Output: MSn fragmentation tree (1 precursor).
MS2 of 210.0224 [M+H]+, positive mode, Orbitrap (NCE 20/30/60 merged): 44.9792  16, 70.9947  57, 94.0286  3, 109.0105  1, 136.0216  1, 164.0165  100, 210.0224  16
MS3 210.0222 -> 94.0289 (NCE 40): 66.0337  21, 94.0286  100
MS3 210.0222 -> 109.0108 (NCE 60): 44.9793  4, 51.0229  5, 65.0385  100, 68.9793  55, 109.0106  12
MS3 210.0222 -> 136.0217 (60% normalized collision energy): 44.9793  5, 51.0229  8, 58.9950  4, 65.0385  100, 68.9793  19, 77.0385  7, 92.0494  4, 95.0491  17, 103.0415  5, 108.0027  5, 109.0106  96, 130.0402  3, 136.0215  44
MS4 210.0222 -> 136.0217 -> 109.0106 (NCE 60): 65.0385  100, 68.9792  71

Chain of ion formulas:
C9H8NO3S+ -(C2H2O3)-> C7H6NS+ -(CHN)-> C6H5S+
Formula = C9H7NO3S
Smiles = O=C(O)Cc1csc(-c2ccco2)n1
Name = [2-(2-furyl)-1,3-thiazol-4-yl]acetic acid
